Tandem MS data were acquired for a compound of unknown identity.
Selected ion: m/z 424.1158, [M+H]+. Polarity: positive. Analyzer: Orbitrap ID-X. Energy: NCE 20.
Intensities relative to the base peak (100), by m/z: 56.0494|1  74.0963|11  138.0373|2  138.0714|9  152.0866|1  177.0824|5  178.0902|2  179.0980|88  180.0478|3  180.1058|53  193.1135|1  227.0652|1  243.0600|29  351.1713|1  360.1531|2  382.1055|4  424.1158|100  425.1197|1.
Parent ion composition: C19H23FN3O3S2+
Assignment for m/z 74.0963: C4H12N+
Formula: C19H22FN3O3S2
SMILES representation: CC(=O)N1CCc2sc(S(=O)(=O)N3CCN(c4ccccc4F)CC3)cc2C1
What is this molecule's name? 1-(2-{[4-(2-FLUOROPHENYL)PIPERAZIN-1-YL]SULFONYL}-4H,5H,6H,7H-THIENO[3,2-C]PYRIDIN-5-YL)ETHAN-1-ONE
